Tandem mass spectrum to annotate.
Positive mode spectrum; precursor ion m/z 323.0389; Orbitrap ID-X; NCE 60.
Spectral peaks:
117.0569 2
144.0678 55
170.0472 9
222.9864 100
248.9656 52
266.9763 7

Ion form [M+H]+; neutral M computed as 323.0389 - 1.0073 = 322.0316.
The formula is C14H15BrN2O2 (-0.2 ppm, RDBE 8).
Annotated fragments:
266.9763 C10H8BrN2O2+, loss of butene (C4H8)
248.9656 C10H6BrN2O+, loss of C4H10O
222.9864 C9H8BrN2+, loss of C5H8O2 (Boc group as isobutene + CO2)
170.0472 C10H6N2O+, loss of C4H10BrO
144.0678 C9H8N2+, loss of C5H8BrO2
The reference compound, CC(C)(C)OC(=O)Nc1cnc2ccc(Br)cc2c1, has the formula C14H15BrN2O2.
